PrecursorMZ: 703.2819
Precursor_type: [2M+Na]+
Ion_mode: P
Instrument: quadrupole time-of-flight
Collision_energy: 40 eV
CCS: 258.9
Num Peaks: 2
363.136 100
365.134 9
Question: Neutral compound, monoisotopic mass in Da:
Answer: 340.1457
Question: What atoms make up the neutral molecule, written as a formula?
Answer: C16H24N2O4S
